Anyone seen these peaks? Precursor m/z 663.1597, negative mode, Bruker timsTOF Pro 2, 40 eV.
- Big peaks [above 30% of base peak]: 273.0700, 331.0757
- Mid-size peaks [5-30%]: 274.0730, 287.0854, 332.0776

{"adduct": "[2M-H]-", "formula": "C16H16N2O4S", "rdbe": "10", "smiles": "n1c(C(=O)Nc2ccc(OCC(=O)O)cc2C)csc1C1CC1"}
